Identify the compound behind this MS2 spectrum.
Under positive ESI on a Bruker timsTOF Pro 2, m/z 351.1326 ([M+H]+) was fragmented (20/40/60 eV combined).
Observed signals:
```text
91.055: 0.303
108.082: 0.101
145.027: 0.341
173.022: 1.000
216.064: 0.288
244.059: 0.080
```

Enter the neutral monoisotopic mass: 350.1242. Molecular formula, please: C18H17F3N2O2. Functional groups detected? amide, benzene ring, trifluoromethyl. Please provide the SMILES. CC(NC(=O)c1ccccc1C(F)(F)F)C(=O)NCc1ccccc1.
